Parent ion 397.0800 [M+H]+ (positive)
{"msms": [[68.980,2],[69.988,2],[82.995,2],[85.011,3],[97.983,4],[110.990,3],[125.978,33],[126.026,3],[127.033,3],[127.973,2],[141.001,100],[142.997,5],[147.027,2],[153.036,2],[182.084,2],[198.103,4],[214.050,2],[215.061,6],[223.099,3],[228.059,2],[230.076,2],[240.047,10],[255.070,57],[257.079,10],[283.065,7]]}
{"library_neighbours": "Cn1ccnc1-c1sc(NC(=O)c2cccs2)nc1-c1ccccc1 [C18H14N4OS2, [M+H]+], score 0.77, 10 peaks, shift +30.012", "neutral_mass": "396.0715", "formula": "C19H16N4O2S2", "groups": "amide, methoxy, benzene ring, thiophene, imidazole, thiazole", "smiles": "n1c(NC(=O)c2sccc2OC)sc(-c2nccn2C)c1-c1ccccc1", "instrument": "Bruker timsTOF Pro 2", "collision_energy": "60 eV", "ccs": "195.5"}
